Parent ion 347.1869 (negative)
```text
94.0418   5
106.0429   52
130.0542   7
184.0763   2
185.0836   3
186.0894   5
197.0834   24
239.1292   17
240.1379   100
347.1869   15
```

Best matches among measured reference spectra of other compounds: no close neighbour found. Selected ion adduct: [M-H]-. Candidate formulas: C21H24N4O (-2.4 ppm), C11H27F3N6OS (+6.5 ppm), C16H29F5S (+9.1 ppm); 34 CHNOPSFCl formulas within 10 ppm. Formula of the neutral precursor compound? C21H24N4O. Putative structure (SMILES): Oc1cccc(CNc2ccc(Cc3nnc4n3CCCCC4)cc2)c1. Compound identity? 3-({[4-({5H,6H,7H,8H,9H-[1,2,4]triazolo[4,3-a]azepin-3-yl}methyl)phenyl]amino}methyl)phenol. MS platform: Bruker timsTOF Pro 2. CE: 40 eV. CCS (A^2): 182.6.
